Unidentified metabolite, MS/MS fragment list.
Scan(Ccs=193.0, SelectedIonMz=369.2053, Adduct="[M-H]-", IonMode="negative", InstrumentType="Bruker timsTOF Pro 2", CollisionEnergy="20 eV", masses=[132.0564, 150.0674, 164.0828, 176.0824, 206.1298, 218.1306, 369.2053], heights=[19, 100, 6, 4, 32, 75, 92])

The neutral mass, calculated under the [M-H]- assumption, is 369.2053 + 1.0073 = 370.2126 Da.
50 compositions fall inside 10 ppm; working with C19H26N6O2 (+2.3 ppm; RDBE 10).
Fragment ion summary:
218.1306 C12H16N3O-, loss of C7H9N3O
206.1298 C11H16N3O-, loss of C8H9N3O
176.0824 C9H10N3O-, loss of C10H15N3O
164.0828 C8H10N3O-, loss of C11H15N3O
150.0674 C7H8N3O-, loss of C12H17N3O
132.0564 C7H6N3-, loss of C12H19N3O2
Assign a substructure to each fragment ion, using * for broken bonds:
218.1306 *CCC(C1CC1)C(*)c1n[nH]c(=O)n1C(C)C
206.1298 *CC(C1CC1)C(*)c1n[nH]c(=O)n1C(C)C
176.0824 *CCN(*)C(=O)c1cccnc1NC
164.0828 *CN(*)C(=O)c1cccnc1NC
The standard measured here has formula C19H26N6O2 and structure CNc1ncccc1C(=O)N1CCC(C2CC2)C1c1n[nH]c(=O)n1C(C)C.
